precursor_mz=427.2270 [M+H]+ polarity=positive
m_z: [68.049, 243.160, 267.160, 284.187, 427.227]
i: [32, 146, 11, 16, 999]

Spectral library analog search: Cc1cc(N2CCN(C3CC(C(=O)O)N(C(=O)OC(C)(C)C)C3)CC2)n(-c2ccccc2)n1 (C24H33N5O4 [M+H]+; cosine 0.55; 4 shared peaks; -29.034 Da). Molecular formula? C22H30N6OS. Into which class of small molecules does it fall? Organic acids and derivatives > Carboxylic acids and derivatives > Amino acids, peptides, and analogues. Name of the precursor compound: Teneligliptin. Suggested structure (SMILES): Cc1cc(N2CCN(C3CNC(C(=O)N4CCSC4)C3)CC2)n(-c2ccccc2)n1. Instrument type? Orbitrap ID-X. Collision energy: NCE 20%.
